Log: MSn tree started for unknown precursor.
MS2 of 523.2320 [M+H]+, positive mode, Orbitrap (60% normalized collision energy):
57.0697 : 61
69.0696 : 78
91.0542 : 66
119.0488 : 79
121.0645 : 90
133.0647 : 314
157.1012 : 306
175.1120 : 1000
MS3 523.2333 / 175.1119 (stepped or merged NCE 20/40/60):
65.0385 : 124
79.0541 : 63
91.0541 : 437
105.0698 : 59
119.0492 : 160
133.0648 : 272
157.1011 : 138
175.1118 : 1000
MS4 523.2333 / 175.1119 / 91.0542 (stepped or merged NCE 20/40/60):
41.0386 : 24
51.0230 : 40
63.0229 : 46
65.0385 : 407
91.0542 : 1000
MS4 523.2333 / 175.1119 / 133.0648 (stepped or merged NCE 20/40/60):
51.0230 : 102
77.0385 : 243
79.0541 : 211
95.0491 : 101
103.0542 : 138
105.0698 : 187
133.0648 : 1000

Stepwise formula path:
C30H35O8+, minus C18H20O7 gives C12H15O+, minus C5H8O gives C7H7+
C30H35O8+, minus C18H20O7 gives C12H15O+, minus C3H6 gives C9H9O+
1. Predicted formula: C30H34O8
2. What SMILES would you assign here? COC(=O)C1(Cc2ccc(O)c(CC=C(C)C)c2)OC(=O)C(OC)=C1c1cc(O)c(O)c(CC=C(C)C)c1
